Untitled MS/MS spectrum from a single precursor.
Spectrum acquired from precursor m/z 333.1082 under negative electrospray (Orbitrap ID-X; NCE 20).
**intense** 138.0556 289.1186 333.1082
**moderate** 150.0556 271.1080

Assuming [M-H]-, subtracting the adduct gives 333.1082 + 1.0073 = 334.1155 Da for the neutral.
35 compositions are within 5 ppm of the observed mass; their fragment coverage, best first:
C14H20F2N2O3S -2.4 ppm, 100%
C16H18N2O6 -3.0 ppm, 100%
C10H19N6O5P +0.1 ppm, 67%
Coverage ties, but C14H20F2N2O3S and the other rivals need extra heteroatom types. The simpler C16H18N2O6 is right (-3.0 ppm; RDBE 9).
With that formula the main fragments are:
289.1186 C15H17N2O4-, loss of carbon dioxide (CO2)
271.1080 C15H15N2O3-, loss of CH2O3
150.0556 C8H8NO2-, loss of C8H9NO4
138.0556 C7H8NO2-, loss of C9H9NO4
Bond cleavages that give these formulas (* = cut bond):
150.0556 *NC(=O)c1cccc(OC)c1
Matched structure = (1S,2S,4S,5R,6S)-2-amino-4-((3-methoxybenzene-1-carbonyl)amino)bicyclo(3.1.0)hexane-2,6-dicarboxylic acid, C16H18N2O6, COc1cccc(C(=O)NC2CC(N)(C(=O)O)C3C(C(=O)O)C23)c1
